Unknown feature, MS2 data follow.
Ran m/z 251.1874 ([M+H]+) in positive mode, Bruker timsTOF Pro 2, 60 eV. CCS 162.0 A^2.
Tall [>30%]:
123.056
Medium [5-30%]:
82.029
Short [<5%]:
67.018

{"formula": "C13H22N4O", "smiles": "CCCN(C(=O)c1cnn(C)c1C)C1CCNC1"}
